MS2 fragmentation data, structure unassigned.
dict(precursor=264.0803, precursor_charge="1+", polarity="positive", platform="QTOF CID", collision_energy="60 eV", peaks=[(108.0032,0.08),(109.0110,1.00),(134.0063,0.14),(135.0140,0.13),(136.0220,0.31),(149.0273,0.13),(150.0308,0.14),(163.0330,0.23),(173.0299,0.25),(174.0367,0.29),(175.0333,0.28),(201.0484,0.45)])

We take [M+H]+, so the intact neutral weighs 264.0803 - 1.0073 = 263.0730 Da.
The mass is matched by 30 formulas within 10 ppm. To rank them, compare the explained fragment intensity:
C12H13N3O2S +0.7 ppm, 84%
C10H12F3N3S +10.0 ppm, 59%
C9H14FN3O3S -3.7 ppm, 48%
C10H18NO3PS -5.6 ppm, 48%
Fragment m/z 201.0484 (C11H9N2S+) is derivable from C12H13N3O2S only; C10H12F3N3S lacks the atoms for it.
The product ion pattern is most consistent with C12H13N3O2S (mass error +0.7 ppm, RDBE 8).
The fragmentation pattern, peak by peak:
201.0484 C11H9N2S+, loss of CH5NO2
175.0333 C9H7N2S+, loss of C3H7NO2
174.0367 C10H8NS+, loss of C2H6N2O2
173.0299 C10H7NS+, loss of C2H7N2O2
163.0330 C8H7N2S+, loss of C4H7NO2
136.0220 C7H6NS+, loss of C5H8N2O2
134.0063 C7H4NS+, loss of C5H10N2O2
Substructures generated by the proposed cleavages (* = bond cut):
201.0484 *C1CC(*)N(c2nc3ccccc3s2)C1
163.0330 *CN(*)c1nc2ccccc2s1
136.0220 *c1nc2ccccc2s1
134.0063 *c1nc2ccccc2s1
Spectrum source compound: NC(=O)C1CC(O)CN1c1nc2ccccc2s1, C12H13N3O2S.
